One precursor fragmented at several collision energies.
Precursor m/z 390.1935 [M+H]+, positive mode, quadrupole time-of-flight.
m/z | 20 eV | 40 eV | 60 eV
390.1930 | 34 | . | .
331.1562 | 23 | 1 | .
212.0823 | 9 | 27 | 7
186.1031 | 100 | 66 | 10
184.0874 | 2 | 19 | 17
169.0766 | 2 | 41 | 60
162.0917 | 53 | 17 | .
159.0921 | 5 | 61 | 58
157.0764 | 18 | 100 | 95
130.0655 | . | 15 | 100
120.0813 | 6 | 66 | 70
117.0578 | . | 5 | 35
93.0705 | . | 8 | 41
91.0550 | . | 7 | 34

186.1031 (C11H12N3+) rules the low-energy spectrum, and 130.0655 (C9H8N+) rules the high-energy one.
For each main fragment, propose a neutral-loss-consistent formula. 331.1562 C20H19N4O+; 212.0823 C12H10N3O+; 186.1031 C11H12N3+; 184.0874 C11H10N3+; 169.0766 C11H9N2+; 162.0917 C10H12NO+; 159.0921 C10H11N2+; 157.0764 C10H9N2+
Formula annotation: C22H23N5O2
Best-matching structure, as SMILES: CC(=O)NCc1ccc(CNC(=O)N2Cc3cnn(-c4ccccc4)c3C2)cc1
Proposed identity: N-{[4-(acetamidomethyl)phenyl]methyl}-1-phenyl-1H,4H,5H,6H-pyrrolo[3,4-c]pyrazole-5-carboxamide
